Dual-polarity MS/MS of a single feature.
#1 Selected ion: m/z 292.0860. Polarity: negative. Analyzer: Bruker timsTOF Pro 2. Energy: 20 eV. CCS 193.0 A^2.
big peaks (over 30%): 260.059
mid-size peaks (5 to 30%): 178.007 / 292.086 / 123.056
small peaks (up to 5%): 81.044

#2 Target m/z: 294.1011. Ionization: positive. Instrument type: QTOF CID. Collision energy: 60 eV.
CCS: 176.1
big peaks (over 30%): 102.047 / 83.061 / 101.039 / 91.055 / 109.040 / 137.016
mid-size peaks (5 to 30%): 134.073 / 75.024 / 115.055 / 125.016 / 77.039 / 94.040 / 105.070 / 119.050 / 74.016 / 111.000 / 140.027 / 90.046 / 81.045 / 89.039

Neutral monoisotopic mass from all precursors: 293.0933 from 292.0860 as [M-H]-; 293.0938 from 294.1011 as [M+H]+.
Assigned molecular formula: C14H16ClN3O2
Major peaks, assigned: from the [M-H]- precursor, 260.059 C13H11ClN3O-; 178.007 C9H5ClNO-; 123.056 C6H7N2O-; 81.044 C4H5N2-
Structure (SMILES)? COCC(NC(=O)c1ccnn1C)c1ccc(Cl)cc1
